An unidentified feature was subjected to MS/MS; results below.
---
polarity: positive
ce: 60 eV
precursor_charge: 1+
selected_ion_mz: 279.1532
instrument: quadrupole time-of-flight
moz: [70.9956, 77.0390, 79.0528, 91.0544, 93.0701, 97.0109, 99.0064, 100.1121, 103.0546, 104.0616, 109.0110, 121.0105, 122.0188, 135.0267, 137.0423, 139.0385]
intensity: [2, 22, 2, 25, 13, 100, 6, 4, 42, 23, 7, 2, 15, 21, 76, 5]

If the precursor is [M+H]+, then M = 279.1532 - 1.0073 = 278.1459 Da.
Mass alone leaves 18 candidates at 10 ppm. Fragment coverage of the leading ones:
C12H23FN2O2S -1.8 ppm, 32%
C15H22N2OS +2.3 ppm, 89%
C13H27O2PS -3.6 ppm, 31%
C8H19FN8S +7.8 ppm, 72%
C15H22N2OS (+2.3 ppm, RDBE 6) gives the best fit to the product ions.
Can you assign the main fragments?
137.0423 C8H9S+, loss of C7H14N2O
135.0267 C8H7S+, loss of C7H16N2O
122.0188 C7H6S+, loss of C8H17N2O
109.0110 C6H5S+, loss of C9H18N2O
100.1121 C6H14N+, loss of C9H9NOS
97.0109 C5H5S+, loss of C10H18N2O
Explained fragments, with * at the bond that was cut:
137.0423 *C1CCCc2sccc21
135.0267 *C1CCCc2sccc21
122.0188 *CCCc1sccc1*
109.0110 *CCc1sccc1*
The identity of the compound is CCC1(CNC(=O)NC2CCCc3sccc32)CC1, formula C15H22N2OS.
